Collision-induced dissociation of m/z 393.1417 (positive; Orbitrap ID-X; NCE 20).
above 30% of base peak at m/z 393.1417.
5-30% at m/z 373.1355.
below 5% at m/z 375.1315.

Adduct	[M+H]+
Formula	C20H19F3N2O3
Smiles	COc1ccc(NC(=O)c2cccc(C(F)(F)F)c2)cc1N1CCCCC1=O
